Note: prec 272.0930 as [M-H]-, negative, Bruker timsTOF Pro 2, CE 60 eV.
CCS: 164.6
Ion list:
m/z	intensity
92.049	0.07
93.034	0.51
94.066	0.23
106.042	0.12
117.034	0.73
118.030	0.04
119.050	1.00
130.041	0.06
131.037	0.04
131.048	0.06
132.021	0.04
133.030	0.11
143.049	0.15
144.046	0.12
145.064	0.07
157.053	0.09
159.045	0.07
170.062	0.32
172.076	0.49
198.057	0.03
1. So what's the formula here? C15H15NO4
2. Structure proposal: O=C(O)C1CCCCN1C(=O)c1coc2ccccc12
